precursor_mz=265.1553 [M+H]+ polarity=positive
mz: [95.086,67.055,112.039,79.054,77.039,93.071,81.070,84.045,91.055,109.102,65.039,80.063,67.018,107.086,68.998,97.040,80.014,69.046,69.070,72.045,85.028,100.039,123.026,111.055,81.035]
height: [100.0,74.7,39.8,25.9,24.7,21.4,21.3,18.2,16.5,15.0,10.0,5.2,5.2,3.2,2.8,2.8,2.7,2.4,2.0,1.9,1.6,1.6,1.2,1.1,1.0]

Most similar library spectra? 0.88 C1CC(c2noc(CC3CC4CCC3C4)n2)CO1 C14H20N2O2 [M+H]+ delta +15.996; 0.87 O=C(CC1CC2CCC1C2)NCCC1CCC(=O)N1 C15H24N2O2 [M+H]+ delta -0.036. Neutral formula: C14H20N2O3. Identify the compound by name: 2-{bicyclo[2.2.1]heptan-2-yl}-N-[(3-methoxy-1,2-oxazol-5-yl)methyl]acetamide. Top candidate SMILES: COc1cc(CNC(=O)CC2CC3CCC2C3)on1. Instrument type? Bruker timsTOF Pro 2. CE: 60 eV.
